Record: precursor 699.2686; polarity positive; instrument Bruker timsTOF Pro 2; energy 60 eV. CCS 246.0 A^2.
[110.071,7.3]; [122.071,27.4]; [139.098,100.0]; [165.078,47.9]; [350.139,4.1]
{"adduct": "[2M+H]+", "formula": "C16H20ClN5O2", "smiles": "CC(CNC(=O)NCc1nnc2n1CCC2)Oc1cccc(Cl)c1"}
